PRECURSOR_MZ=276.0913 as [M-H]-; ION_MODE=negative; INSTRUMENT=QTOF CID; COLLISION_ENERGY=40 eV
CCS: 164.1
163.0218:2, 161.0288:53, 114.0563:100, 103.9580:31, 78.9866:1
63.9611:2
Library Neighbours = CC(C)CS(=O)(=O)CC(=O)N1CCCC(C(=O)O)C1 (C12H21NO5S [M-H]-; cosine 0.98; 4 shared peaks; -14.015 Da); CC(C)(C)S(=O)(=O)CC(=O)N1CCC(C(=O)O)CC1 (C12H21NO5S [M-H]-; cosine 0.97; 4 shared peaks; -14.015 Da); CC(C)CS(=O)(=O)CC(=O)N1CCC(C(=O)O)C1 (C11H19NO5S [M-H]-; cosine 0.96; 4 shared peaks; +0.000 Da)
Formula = C11H19NO5S
Precursor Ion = C11H18NO5S-
Fragments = 161.0288 C6H9O3S-, 114.0563 C5H8NO2-, 103.9580 C2O3S-
Smiles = CC(C)(C)S(=O)(=O)CC(=O)N1CCC(C(=O)O)C1
Name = 1-[2-(2-methylpropane-2-sulfonyl)acetyl]pyrrolidine-3-carboxylic acid
